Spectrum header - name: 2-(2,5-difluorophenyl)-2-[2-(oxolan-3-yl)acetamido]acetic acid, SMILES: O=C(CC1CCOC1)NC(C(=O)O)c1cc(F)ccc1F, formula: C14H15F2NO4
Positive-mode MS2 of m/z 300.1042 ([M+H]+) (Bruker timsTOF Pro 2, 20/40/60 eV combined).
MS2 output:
69.034 (633, C4H5O+), 95.030 (202, C6H4F+), 113.060 (425, C6H9O2+), 115.036 (360, C6H5F2+), 142.047 (833, C7H6F2N+), 143.031 (239, C7H5F2O+), 171.026 (129, C8H5F2O2+), 188.052 (999, C8H8F2NO2+), 254.098 (80, C13H14F2NO2+), 300.104 (519, C14H16F2NO4+)
CCS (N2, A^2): 166.1
